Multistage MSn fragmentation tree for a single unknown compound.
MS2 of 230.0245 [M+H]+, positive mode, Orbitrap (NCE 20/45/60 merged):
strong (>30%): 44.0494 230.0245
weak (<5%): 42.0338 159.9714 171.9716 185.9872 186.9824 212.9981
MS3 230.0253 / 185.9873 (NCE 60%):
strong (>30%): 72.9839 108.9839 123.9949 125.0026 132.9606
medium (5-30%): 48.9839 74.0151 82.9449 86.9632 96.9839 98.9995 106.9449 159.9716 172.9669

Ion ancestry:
C9H10Cl2N3+, minus CH4N2 gives C8H6Cl2N+
FORMULA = C9H9Cl2N3
CLASS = Benzenoids > Benzene and substituted derivatives > Halobenzenes
NAME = clonidine
SMILES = Clc1cccc(Cl)c1NC1=NCCN1
